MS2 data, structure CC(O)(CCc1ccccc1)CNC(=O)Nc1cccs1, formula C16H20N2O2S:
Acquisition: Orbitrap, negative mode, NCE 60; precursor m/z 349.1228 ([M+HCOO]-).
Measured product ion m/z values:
41.9980 (1.00)
98.0063 (0.12)
44.9976 (0.05)
